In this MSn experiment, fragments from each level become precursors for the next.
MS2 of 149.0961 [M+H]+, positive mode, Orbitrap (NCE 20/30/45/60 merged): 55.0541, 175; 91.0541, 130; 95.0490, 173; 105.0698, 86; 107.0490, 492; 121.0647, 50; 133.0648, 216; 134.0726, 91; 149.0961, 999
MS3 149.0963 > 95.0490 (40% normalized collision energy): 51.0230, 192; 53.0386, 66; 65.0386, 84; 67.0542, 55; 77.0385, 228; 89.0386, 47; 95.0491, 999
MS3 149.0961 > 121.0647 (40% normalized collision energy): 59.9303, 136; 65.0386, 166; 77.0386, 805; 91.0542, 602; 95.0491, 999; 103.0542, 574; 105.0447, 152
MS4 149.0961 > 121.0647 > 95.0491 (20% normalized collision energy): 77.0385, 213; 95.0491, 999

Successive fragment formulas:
C10H13O+ -(C4H6)-> C6H7O+
C10H13O+ -(C2H4)-> C8H9O+ -(C2H2)-> C6H7O+
Question: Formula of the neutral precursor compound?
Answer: C10H12O
Question: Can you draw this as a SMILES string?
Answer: CC(C)c1cccc(=O)cc1
Question: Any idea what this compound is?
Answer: Nezukone
Question: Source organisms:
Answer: Etlingera elatior, Alpinia zerumbet
